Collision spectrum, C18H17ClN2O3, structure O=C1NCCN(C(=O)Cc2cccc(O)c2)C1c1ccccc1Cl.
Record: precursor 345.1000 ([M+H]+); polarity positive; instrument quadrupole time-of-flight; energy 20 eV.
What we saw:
over 30% at m/z 178.087 [C10H12NO2+],211.063 [C10H12ClN2O+],233.093 [C12H13N2O3+],317.106 [C17H18ClN2O2+],345.101 [C18H18ClN2O3+].
5 to 30% at m/z 99.056 [C4H7N2O+],107.050 [C7H7O+],140.027 [C7H7ClN+],183.069 [C9H12ClN2+],215.082 [C12H11N2O2+],274.063 [C15H13ClNO2+].
up to 5% at m/z 135.045 [C8H7O2+].
Ion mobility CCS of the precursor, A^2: 177.6
